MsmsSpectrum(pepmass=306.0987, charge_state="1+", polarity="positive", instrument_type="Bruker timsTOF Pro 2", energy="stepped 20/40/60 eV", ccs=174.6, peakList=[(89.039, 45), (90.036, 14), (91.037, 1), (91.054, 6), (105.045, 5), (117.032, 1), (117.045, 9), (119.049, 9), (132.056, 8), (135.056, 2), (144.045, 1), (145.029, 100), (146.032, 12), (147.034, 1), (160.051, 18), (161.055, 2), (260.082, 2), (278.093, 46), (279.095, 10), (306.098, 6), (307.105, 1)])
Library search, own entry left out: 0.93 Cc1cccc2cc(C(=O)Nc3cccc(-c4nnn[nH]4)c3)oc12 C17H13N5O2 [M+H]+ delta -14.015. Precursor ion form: [M+H]+. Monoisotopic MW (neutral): 305.0913. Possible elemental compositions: C16H11N5O2 (+0.5 ppm), C16H19NOS2 (+2.0 ppm), C11H14F3N5S (-2.5 ppm); 46 CHNOPSFCl formulas within 10 ppm. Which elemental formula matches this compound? C16H11N5O2. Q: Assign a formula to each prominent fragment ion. 145.029 C9H5O2+, 119.049 C8H7O+, 89.039 C7H5+. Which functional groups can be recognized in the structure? amide; benzene ring; furan. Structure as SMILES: O=C(Nc1cccc(-c2nn[nH]n2)c1)c1cc2ccccc2o1.
